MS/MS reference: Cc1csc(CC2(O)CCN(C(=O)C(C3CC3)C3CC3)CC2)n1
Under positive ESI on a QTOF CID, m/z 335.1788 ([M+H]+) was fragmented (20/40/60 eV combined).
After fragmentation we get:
pic 95.086 / 25;
pic 96.083 / 7;
pic 112.022 / 16;
pic 150.038 / 10;
pic 151.045 / 12;
pic 164.053 / 10;
pic 166.069 / 100;
pic 178.069 / 32;
pic 195.096 / 51;
pic 221.075 / 18;
pic 222.149 / 11;
pic 239.085 / 8;
pic 317.169 / 16;
pic 335.179 / 23
CCS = 178.7
